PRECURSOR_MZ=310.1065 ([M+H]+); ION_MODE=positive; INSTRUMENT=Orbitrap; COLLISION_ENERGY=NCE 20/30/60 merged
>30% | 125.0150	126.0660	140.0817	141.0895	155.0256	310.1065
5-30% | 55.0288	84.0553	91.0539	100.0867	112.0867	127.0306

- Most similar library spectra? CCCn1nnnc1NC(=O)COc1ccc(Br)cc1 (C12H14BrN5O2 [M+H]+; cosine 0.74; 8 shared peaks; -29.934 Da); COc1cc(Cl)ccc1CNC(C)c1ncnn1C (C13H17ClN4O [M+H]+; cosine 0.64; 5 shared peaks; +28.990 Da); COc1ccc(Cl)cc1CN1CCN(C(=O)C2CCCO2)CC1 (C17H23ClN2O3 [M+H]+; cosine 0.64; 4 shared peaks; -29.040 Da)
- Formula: C13H16ClN5O2
- MS2 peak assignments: 155.0256 C8H8ClO+; 127.0306 C7H8Cl+; 125.0150 C7H6Cl+; 91.0539 C7H7+
- Key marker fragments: 125.0150 = chlorobenzyl
- Best-matching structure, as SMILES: c1(C)cc(Cl)ccc1OCC(=O)Nc1nnnn1CCC
